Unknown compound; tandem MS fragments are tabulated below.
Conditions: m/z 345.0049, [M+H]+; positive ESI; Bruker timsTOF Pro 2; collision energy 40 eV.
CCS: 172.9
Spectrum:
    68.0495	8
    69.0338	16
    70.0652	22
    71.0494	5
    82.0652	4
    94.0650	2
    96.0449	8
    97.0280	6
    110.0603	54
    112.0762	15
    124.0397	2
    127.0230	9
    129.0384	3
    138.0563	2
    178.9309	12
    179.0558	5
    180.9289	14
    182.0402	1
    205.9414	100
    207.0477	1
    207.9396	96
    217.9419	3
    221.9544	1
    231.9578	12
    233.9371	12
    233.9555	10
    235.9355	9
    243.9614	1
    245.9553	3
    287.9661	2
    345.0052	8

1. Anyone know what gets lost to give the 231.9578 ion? C5H7NO2
2. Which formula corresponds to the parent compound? C13H11BrF2N2O2
3. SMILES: Cc1noc(C)c1CC(=O)Nc1cc(Br)c(F)cc1F
